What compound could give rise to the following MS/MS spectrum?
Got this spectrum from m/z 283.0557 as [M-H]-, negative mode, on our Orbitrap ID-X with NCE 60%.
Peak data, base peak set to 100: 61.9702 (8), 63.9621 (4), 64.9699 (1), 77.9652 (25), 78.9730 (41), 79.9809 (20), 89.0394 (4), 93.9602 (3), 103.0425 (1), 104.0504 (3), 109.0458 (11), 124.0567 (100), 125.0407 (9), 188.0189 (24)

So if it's [M-H]-, the molecule itself is 283.0557 + 1.0073 = 284.0630 Da.
Candidates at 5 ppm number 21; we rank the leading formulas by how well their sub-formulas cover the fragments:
C12H13FN2O3S -0.4 ppm, 100%
C9H14F2N2O4S -4.4 ppm, 100%
C7H14ClFN6OS +2.6 ppm, 63%
Tie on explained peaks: C12H13FN2O3S vs C9H14F2N2O4S. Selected C12H13FN2O3S at -0.4 ppm, RDBE 7.
Identify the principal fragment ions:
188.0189 C7H7FNO2S-, loss of C5H5NO
109.0458 C7H6F-, loss of C5H6N2O3S
89.0394 C7H5-, loss of C5H7FN2O3S
79.9809 H2NO2S-, loss of C12H10FNO
78.9730 HNO2S-, loss of C12H11FNO
77.9652 NO2S-, loss of C12H12FNO
63.9621 O2S-, loss of C12H12FN2O
61.9702 NOS-, loss of C12H12FNO2
Observed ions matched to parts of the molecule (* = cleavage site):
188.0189 *NS(=O)(=O)c1cccc(F)c1C
109.0458 *c1cccc(F)c1C
89.0394 *c1cccc(*)c1C
79.9809 *NS(*)(=O)=O
Conclusion: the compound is Cc1c(F)cccc1S(=O)(=O)NCCc1cnoc1, formula C12H13FN2O3S.
